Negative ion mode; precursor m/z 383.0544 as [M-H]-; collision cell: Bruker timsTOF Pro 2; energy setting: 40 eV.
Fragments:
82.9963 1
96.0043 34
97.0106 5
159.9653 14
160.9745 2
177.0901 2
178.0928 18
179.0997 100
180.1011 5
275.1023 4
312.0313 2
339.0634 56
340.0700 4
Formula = C16H17FN2O4S2
Rdbe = 9
Smiles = c1(C(=O)O)cc(S(=O)(=O)Nc2cc(F)cc(N3CCCC3)c2)c(C)s1
